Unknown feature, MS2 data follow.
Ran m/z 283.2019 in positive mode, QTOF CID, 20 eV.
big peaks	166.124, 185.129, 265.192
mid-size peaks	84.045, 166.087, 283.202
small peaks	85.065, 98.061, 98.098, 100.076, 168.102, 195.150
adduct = [M+H]+
neutral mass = 282.1943
precursor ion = C15H27N2O3+
fragments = 265.192 C15H25N2O2+; 185.129 C9H17N2O2+; 166.124 C10H16NO+; 166.087 C9H12NO2+; 84.045 C4H6NO+
neutral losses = H2O (water) to 265.192
formula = C15H26N2O3
rdbe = 4
groups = lactam; alcohol; secondary amine
smiles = O=C1CCC(NCC2(O)CCCC2)C(C2CCCO2)N1
